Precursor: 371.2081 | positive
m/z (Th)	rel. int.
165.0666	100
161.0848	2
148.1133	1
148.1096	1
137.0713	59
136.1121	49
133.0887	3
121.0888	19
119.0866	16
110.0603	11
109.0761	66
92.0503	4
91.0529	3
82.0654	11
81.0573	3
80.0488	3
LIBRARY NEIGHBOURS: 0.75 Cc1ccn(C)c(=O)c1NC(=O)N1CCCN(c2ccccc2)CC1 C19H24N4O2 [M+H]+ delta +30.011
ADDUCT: [M+H]+
CANDIDATE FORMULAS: C20H26N4O3 (+0.9 ppm), C13H32ClN6O2P (-1.3 ppm), C15H29F3N4OS (-1.6 ppm); 56 CHNOPSFCl formulas within 10 ppm
FORMULA: C20H26N4O3
FRAGMENTS: 165.0666 C8H9N2O2+, 137.0713 C7H9N2O+, 136.1121 C9H14N+, 121.0888 C8H11N+, 109.0761 C6H9N2+
SMILES: Cc1cc(C)c(NC(=O)CN(C)C(=O)Nc2c(C)ccn(C)c2=O)c(C)c1
INSTRUMENT: Bruker timsTOF Pro 2
COLLISION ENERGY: 60 eV
CCS: 189.7
